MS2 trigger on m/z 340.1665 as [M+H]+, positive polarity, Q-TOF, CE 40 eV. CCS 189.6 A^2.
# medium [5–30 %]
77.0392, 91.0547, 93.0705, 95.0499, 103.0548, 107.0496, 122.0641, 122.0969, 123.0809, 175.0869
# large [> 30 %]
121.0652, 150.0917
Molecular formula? C19H21N3O3. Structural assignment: COc1cc(-c2noc(CN3CCCc4occc4C3)n2)ccc1C.
